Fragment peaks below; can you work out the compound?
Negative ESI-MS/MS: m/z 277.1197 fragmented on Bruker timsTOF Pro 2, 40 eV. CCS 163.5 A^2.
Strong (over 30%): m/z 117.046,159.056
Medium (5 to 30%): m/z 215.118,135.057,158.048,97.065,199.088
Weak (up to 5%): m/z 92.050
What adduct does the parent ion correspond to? [M-H]-. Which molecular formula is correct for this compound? C14H18N2O4. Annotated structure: CC(C)(CC(=O)O)CC(=O)Nc1ccccc1C(N)=O. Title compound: 4-[(2-carbamoylphenyl)carbamoyl]-3,3-dimethylbutanoic acid.
